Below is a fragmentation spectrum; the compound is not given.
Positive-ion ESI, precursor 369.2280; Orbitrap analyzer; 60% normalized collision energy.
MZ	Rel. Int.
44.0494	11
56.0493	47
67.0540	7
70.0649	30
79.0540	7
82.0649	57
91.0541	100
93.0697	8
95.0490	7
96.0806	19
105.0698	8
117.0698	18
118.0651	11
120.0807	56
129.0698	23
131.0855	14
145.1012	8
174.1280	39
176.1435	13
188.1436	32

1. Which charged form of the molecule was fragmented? [M+H]+
2. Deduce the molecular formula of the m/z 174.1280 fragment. C12H16N+
3. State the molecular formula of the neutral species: C21H28N4O2
4. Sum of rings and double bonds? 10
5. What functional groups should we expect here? amide, alcohol, benzene ring, piperidine
6. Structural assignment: O=C(Cn1cc(CC2(O)CCC2)nn1)N1CCC(Cc2ccccc2)CC1
